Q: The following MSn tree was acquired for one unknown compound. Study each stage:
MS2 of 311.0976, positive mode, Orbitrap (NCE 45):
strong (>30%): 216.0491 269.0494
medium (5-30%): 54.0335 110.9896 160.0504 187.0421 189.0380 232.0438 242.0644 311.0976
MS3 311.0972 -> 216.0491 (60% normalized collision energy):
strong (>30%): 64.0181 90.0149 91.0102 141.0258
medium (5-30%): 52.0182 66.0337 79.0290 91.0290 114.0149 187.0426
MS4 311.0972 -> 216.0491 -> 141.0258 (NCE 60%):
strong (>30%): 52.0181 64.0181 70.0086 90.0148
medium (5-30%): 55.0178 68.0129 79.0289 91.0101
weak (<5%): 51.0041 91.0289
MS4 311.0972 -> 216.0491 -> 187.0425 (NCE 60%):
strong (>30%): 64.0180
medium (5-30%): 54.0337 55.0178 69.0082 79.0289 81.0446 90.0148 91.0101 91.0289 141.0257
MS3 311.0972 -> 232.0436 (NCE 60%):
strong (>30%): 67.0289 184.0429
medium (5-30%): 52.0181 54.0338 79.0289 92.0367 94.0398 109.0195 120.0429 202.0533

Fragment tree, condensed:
C11H10F3N8+ -(C4H5N3)-> C7H5F3N5+
Adduct	[M+H]+
Formula	C11H9F3N8
Smiles	c12ccc(N3CC(n4nccn4)C3)nn1c(C(F)(F)F)nn2
